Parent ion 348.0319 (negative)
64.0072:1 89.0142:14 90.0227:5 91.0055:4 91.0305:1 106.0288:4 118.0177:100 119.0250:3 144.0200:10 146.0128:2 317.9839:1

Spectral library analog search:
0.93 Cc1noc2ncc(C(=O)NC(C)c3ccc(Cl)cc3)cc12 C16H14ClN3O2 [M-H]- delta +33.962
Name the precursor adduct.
[M-H]-
neutral_monoisotopic_mass:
349.0385
Based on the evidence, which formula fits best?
C16H13Cl2N3O2
Which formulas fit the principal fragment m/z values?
144.0200 C7H2N3O-, 119.0250 C6H3N2O-, 90.0227 C5H2N2-, 89.0142 C5HN2-
Can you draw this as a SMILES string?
Cc1noc2ncc(C(=O)NC(C)c3ccc(Cl)c(Cl)c3)cc12
Instrument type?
Bruker timsTOF Pro 2
Energy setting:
60 eV
CCS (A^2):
183.2
